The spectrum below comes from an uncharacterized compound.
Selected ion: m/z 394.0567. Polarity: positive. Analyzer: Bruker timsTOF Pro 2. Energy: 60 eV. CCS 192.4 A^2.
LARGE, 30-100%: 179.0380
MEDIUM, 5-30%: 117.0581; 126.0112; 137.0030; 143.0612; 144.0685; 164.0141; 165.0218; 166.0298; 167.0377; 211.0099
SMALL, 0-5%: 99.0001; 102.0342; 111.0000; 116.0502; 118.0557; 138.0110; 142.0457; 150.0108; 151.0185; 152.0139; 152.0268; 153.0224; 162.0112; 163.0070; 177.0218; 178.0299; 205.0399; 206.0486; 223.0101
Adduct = [M+H]+
Neutral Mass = 393.0485
Precursor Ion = C16H17ClN5OS2+
Fragments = 211.0099 C9H8ClN2S+, 167.0377 C8H8ClN2+, 165.0218 C8H6ClN2+, 162.0112 C9H5ClN+, 144.0685 C9H8N2+, 143.0612 C9H7N2+
Formula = C16H16ClN5OS2
Rdbe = 11
Groups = amide, thioether, benzene ring, imidazole, aryl chloride
Smiles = CC(=O)N(c1nnc(SCc2nc3cc(Cl)ccc3n2C)s1)C1CC1
